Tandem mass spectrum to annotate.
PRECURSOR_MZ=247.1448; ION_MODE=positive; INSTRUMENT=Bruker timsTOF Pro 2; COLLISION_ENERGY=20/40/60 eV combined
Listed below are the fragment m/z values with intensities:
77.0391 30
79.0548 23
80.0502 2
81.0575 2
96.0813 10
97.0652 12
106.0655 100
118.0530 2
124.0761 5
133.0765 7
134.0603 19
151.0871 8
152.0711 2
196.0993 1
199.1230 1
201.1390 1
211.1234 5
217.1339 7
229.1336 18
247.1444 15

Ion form [M+H]+; neutral M computed as 247.1448 - 1.0073 = 246.1375.
My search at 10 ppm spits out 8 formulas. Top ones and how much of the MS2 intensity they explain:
C7H18N8S 0.0 ppm, 66%
C11H19FN2O3 -1.8 ppm, 21%
C14H18N2O2 +2.8 ppm, 97%
C9H19ClN6 +6.3 ppm, 25%
C7H15FN8O +9.1 ppm, 93%
m/z 201.1390 cannot arise from C7H15FN8O, but from C14H18N2O2 it is readily C13H17N2+.
Fragment-based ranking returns C14H18N2O2; error = +2.8 ppm, RDBE = 7.
Assigned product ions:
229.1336 C14H17N2O+, loss of water (H2O)
134.0603 C8H8NO+, loss of C6H11NO
106.0655 C7H8N+, loss of C7H11NO2
97.0652 C6H9O+, loss of C8H10N2O
96.0813 C6H10N+, loss of C8H9NO2
79.0548 C6H7+, loss of C8H12N2O2
77.0391 C6H5+, loss of C8H14N2O2
Likely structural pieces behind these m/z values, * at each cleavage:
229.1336 *CCC(NC(=O)c1cc(CC)ccn1)C(*)C=C
134.0603 *C(=O)c1cc(CC)ccn1
106.0655 *c1cc(CC)ccn1
97.0652 *C1CCOC1C=C
Structure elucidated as C=CC1OCCC1NC(=O)c1cc(CC)ccn1; its formula is C14H18N2O2.
